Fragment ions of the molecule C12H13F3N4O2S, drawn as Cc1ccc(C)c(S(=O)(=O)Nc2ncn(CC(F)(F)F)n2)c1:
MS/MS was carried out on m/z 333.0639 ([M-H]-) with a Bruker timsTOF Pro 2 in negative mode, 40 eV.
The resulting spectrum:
82.027	8
105.070	31
169.033	100
186.090	24
199.099	11
209.039	40
235.029	36
250.053	6
CCS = 237.7
